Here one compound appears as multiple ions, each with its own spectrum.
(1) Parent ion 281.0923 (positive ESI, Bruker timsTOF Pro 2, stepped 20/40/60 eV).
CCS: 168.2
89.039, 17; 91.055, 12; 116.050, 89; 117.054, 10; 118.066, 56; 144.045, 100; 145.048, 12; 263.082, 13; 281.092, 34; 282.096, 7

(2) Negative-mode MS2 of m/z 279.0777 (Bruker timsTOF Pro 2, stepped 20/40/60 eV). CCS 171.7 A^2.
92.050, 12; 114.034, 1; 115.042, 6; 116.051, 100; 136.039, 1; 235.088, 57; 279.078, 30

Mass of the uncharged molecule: 280.0850 from 281.0923 as [M+H]+, 280.0850 from 279.0777 as [M-H]-.
- Which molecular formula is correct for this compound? C16H12N2O3
- Product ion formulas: from the [M-H]- precursor, 235.088 C15H11N2O-, 116.051 C8H6N-, 92.050 C6H6N-
- Structure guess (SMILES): O=C(O)c1cccc(NC(=O)c2ccc3[nH]ccc3c2)c1
- Which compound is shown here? 3-(1H-indole-5-amido)benzoic acid
